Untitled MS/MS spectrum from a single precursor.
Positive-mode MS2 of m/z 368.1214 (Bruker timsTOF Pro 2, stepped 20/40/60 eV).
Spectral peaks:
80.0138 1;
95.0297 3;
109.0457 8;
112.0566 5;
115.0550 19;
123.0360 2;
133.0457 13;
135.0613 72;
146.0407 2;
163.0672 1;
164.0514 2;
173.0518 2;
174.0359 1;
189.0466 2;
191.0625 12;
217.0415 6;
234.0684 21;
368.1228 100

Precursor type [M+H]+; M(neutral) = 368.1214 - 1.0073 = 367.1141 Da.
109 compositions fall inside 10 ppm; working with C20H15F2N3O2 (+2.4 ppm; RDBE 14).
Fragments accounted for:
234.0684 C11H9FN3O2+, loss of C9H7F
217.0415 C11H6FN2O2+, loss of C9H10FN
Assign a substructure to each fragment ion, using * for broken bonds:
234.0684 *NC(=O)c1ccc(=O)n(-c2ccccc2F)n1
217.0415 *C(=O)c1ccc(=O)n(-c2ccccc2F)n1
The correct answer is N-(6-fluoro-2,3-dihydro-1H-inden-1-yl)-1-(2-fluorophenyl)-6-oxo-1,6-dihydropyridazine-3-carboxamide, C20H15F2N3O2, SMILES O=C(NC1CCc2ccc(F)cc21)c1ccc(=O)n(-c2ccccc2F)n1.
